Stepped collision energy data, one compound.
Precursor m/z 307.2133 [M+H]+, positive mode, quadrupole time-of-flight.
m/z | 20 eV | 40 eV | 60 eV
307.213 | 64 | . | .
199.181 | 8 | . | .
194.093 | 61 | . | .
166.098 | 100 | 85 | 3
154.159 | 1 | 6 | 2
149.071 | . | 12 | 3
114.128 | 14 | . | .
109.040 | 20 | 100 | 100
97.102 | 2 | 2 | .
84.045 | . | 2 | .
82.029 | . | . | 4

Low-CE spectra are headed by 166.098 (C8H12N3O+); high-CE spectra are headed by 109.040 (C5H5N2O+).
Question: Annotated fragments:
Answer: 194.093 C9H12N3O2+; 166.098 C8H12N3O+; 149.071 C8H9N2O+; 114.128 C7H16N+; 109.040 C5H5N2O+
Question: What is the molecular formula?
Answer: C16H26N4O2
Question: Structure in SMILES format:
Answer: Cc1[nH]ncc1C(=O)NC(C)(C)C(=O)NCC1CCCCC1
Question: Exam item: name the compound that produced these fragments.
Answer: N-(cyclohexylmethyl)-2-methyl-2-[(5-methyl-1H-pyrazol-4-yl)formamido]propanamide
